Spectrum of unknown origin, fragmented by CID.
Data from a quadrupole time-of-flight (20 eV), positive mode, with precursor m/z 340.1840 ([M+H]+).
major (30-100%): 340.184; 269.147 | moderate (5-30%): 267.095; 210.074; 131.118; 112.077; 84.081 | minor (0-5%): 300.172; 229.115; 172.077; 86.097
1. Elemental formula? C17H23F2N3O2
2. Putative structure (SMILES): CN(CC(=O)NC1CCN(c2ccccc2OC(F)F)C1)C1CC1
